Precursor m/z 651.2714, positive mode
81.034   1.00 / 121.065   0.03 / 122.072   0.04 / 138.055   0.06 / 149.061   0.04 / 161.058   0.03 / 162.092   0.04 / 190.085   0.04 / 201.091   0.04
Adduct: [2M+H]+
Neutral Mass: 325.1314
Formula: C19H19NO4
Fragments: 162.092 C10H12NO+; 149.061 C9H9O2+; 138.055 C7H8NO2+; 122.072 C8H10O+; 81.034 C5H5O+
Groups: amide; benzene ring; furan
Smiles: Cc1ccc(OCC(=O)N(Cc2ccco2)Cc2ccco2)cc1
Instrument: Bruker timsTOF Pro 2
Collision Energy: 60 eV
Ccs: 250.9
